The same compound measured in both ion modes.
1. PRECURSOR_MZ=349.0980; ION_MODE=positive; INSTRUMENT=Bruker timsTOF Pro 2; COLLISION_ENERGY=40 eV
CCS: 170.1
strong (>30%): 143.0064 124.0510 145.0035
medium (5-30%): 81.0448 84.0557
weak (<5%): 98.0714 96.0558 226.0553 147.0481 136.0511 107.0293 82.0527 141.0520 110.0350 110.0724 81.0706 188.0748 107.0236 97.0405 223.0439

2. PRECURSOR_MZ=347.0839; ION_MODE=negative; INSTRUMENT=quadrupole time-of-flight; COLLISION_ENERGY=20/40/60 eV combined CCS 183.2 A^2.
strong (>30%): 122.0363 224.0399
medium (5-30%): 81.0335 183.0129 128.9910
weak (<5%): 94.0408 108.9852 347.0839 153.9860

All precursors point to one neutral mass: 348.0907 from 349.0980 as [M+H]+; 348.0912 from 347.0839 as [M-H]-.
Formula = C15H14ClFN6O
Fragments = from the [M+H]+ precursor, 143.0064 C7H5ClF+, 124.0510 C5H6N3O+, 98.0714 C4H8N3+, 84.0557 C3H6N3+, 81.0448 C4H5N2+
Smiles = N(C(=O)Nc1c[nH]nc1C)c1ccnn1Cc1ccc(Cl)c(F)c1
